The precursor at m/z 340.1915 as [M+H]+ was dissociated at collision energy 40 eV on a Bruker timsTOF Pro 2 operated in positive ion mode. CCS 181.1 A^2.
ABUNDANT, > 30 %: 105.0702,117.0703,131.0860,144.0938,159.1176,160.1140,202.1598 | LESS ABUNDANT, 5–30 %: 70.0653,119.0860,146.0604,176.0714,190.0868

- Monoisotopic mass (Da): 339.1834
- Calculated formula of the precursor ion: C21H26NO3+
- Assign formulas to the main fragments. 202.1598 C14H20N+; 159.1176 C12H15+; 105.0702 C8H9+
- m/z 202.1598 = C14H20N+
- What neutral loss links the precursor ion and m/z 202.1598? C7H6O3
- Which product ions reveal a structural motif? 70.0653 = pyrrolinium (proline/pyrrolidine immonium)
- Give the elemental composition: C21H25NO3
- Calc. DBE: 10
- Substructures: carboxylic acid; tertiary amine; benzene ring; pyrrolidine
- What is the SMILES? Cc1ccccc1C1CC(C)N(CCOc2ccccc2C(=O)O)C1
- Best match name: 2-{2-[2-methyl-4-(2-methylphenyl)pyrrolidin-1-yl]ethoxy}benzoic acid
